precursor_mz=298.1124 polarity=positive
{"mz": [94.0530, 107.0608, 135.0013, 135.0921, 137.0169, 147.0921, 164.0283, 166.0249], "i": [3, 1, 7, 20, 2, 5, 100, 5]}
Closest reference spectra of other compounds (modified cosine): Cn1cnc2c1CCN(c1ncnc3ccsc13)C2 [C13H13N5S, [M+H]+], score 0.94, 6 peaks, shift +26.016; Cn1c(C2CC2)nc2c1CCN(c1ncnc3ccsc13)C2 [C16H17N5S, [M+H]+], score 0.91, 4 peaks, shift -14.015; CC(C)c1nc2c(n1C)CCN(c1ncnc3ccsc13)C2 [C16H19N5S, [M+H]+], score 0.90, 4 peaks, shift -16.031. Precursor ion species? [M+H]+. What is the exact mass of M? 297.1048. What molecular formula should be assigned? C15H15N5S. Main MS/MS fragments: 164.0283 C7H6N3S+; 147.0921 C9H11N2+; 135.0921 C8H11N2+; 135.0013 C6H3N2S+. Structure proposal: c1nc(N2CCc3c(ncn3C3CC3)C2)c2sccc2n1. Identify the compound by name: 1-cyclopropyl-5-{thieno[3,2-d]pyrimidin-4-yl}-1H,4H,5H,6H,7H-imidazo[4,5-c]pyridine. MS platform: Bruker timsTOF Pro 2. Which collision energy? 40 eV. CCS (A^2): 168.6.
